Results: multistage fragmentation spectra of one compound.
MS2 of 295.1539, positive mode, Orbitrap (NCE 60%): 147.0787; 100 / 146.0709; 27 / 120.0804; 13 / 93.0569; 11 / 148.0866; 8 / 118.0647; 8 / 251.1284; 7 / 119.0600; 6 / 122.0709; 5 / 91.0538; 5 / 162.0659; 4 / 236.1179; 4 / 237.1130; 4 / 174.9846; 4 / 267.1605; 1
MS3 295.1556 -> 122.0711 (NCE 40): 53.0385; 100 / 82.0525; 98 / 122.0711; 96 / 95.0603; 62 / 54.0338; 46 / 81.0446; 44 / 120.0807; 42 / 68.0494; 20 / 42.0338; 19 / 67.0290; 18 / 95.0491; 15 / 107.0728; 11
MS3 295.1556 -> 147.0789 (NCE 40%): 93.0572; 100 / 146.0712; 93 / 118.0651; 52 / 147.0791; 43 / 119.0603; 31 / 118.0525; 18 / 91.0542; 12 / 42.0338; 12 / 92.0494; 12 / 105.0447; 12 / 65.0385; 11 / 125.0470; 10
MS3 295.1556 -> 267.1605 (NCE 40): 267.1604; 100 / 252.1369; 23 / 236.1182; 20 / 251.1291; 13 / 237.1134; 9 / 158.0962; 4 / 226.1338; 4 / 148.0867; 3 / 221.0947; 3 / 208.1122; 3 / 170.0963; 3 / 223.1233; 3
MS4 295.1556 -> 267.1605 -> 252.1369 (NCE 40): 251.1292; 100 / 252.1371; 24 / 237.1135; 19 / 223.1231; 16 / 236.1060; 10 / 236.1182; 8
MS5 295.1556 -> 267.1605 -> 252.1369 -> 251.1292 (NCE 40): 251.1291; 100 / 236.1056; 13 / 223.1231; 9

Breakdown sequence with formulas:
C17H19N4O+ -(C9H10NO)-> C8H9N3+
C17H19N4O+ -(CO)-> C16H19N4+ -(CH3)-> C15H16N4+ -(H)-> C15H15N4+
Adduct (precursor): [M+H]+
Which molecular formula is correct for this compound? C17H18N4O
What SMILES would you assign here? c1(N(C)C(=O)c2cc(C)nc3n[nH]c(C)c23)cccc(C)c1
